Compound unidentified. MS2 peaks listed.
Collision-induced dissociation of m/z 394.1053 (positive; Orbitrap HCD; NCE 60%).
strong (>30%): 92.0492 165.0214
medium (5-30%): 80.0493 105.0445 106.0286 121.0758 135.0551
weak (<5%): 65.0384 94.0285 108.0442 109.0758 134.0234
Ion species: [M+H]+. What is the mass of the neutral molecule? 393.0993. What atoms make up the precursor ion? C20H17ClN5O2+. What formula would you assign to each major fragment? 165.0214 C8H6ClN2+, 135.0551 C7H7N2O+, 121.0758 C7H9N2+, 109.0758 C6H9N2+, 106.0286 C6H4NO+, 105.0445 C6H5N2+, 92.0492 C6H6N+, 80.0493 C5H6N+. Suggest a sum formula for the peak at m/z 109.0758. C6H9N2+. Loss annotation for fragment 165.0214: C12H11N3O2. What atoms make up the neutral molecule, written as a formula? C20H16ClN5O2. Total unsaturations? 15. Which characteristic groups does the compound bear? amide; benzene ring; pyridine; aryl chloride. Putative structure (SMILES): O=C(NCc1cccnc1)c1cccn1Cc1noc(-c2ccc(Cl)cc2)n1. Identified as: 1-{[5-(4-CHLOROPHENYL)-1,2,4-OXADIAZOL-3-YL]METHYL}-N-[(PYRIDIN-3-YL)METHYL]-1H-PYRROLE-2-CARBOXAMIDE.
